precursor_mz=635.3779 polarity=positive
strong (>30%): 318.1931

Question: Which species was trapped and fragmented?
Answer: [2M+H]+
Question: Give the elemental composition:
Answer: C16H23N5O2
Question: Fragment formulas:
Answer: 318.1931 C16H24N5O2+
Question: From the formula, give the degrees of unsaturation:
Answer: 8
Question: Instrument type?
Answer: Bruker timsTOF Pro 2
Question: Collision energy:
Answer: 20 eV
Question: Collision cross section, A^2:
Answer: 247.8
